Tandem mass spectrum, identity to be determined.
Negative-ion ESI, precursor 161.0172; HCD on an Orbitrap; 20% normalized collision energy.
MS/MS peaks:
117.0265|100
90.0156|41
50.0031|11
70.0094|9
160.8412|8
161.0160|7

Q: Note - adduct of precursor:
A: [M-H]-
Q: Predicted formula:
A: C5H4F2N2O2
Q: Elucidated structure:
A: O=C(O)c1ccnn1C(F)F
